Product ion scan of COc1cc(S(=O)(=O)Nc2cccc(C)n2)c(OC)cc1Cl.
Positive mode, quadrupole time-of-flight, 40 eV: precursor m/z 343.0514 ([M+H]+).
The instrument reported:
peak_list = [(77.0384, 0.27), (80.0494, 0.20), (81.0570, 0.25), (108.0572, 0.48), (108.0685, 1.00), (110.9997, 0.16), (113.0156, 0.07), (124.0522, 0.16), (125.9872, 0.15), (128.0028, 0.08), (141.0108, 0.27), (143.0262, 0.23), (155.9978, 0.07), (157.0053, 0.18), (159.0209, 0.17), (171.0212, 0.09), (172.0292, 0.15), (187.0158, 0.13)]
